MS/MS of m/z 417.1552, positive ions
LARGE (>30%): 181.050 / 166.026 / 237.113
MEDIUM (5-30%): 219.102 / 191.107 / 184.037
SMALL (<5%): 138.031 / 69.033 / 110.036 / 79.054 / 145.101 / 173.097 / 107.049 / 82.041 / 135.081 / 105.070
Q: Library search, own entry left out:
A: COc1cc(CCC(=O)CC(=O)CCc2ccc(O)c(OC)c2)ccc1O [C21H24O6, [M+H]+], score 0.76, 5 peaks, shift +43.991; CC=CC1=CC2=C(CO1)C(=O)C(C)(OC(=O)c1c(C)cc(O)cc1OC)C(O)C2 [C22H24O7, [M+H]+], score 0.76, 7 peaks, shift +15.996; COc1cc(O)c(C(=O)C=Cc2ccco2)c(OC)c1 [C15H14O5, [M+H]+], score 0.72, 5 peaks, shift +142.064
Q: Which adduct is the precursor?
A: [M+H]+
Q: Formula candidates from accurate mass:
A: C10H22ClF5N8O2 (+1.2 ppm), C14H26ClFN4O7 (+1.2 ppm), C22H24O8 (+1.9 ppm), C9H25F4N8O2PS (-3.8 ppm); 86 CHNOPSFCl formulas within 5 ppm
Q: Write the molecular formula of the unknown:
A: C22H24O8
Q: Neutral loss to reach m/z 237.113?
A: C9H8O4
Q: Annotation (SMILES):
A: Oc1c(OC)cc(O)c(C(=O)OC2CC3=C(COC(C=CC)=C3)C(=O)C2(C)O)c1C
Q: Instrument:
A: Orbitrap ID-X
Q: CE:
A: stepped or merged NCE 15/20/60
